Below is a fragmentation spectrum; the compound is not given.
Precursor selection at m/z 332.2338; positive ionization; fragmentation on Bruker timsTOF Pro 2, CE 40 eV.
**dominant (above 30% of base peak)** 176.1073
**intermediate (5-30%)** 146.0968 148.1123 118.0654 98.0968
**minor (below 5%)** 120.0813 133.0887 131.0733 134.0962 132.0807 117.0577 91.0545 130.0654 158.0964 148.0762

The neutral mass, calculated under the [M+H]+ assumption, is 332.2338 - 1.0073 = 331.2265 Da.
Exam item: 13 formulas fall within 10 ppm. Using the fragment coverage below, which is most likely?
C19H29N3O2 +1.6 ppm, 98%
C12H26FN9O +6.3 ppm, 26%
C14H27F2N7 -9.3 ppm, 27%
C15H25N9 +9.8 ppm, 46%
Chosen: C19H29N3O2. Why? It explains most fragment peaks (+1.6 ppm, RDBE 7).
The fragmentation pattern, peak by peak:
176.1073 C11H14NO+, loss of C8H16N2O
148.1123 C10H14N+, loss of C9H16N2O2
146.0968 C10H12N+, loss of C9H18N2O2
133.0887 C9H11N+, loss of C10H19N2O2
120.0813 C8H10N+, loss of C11H20N2O2
118.0654 C8H8N+, loss of C11H22N2O2
98.0968 C6H12N+, loss of C13H18N2O2
Substructure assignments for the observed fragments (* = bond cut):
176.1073 *Cc1ccccc1N1CCOCC1
120.0813 *c1ccccc1CN(*)C
118.0654 *c1ccccc1CN(*)C
98.0968 *C1(C)CCCNC1
Formula C19H29N3O2 - structure CN(Cc1ccccc1N1CCOCC1)C(=O)C1(C)CCCNC1.
